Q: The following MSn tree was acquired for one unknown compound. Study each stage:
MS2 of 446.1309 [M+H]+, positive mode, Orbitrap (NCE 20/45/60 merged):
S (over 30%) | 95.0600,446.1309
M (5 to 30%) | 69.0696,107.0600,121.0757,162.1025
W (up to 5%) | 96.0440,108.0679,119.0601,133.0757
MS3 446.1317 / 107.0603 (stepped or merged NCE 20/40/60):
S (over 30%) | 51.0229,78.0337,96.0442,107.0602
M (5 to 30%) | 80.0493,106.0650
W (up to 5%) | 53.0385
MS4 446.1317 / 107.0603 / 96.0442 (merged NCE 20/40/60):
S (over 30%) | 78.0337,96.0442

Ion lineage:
C20H24N5O3S2+, minus C14H17N3O3S2 gives C6H7N2+
Suggest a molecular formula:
C20H23N5O3S2
Top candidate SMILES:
N1(S(=O)(=O)c2cc(-c3noc(C4CCCC4)n3)cs2)CCN(c2ccccn2)CC1
Name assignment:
1-{[4-(5-CYCLOPENTYL-1,2,4-OXADIAZOL-3-YL)THIOPHEN-2-YL]SULFONYL}-4-(PYRIDIN-2-YL)PIPERAZINE
